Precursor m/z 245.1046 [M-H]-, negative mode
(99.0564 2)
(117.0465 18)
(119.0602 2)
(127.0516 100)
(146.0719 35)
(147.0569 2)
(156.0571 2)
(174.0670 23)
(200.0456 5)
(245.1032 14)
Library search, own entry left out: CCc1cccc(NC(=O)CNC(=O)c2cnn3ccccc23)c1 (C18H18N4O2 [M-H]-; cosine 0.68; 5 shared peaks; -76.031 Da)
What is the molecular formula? C12H14N4O2
Structure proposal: CCNC(=O)CNC(=O)c1ccc(C#N)c(C)n1
Any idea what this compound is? 2-[(5-cyano-6-methylpyridin-2-yl)formamido]-N-ethylacetamide
Instrument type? Bruker timsTOF Pro 2
Energy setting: 20 eV
Collision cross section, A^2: 161.6
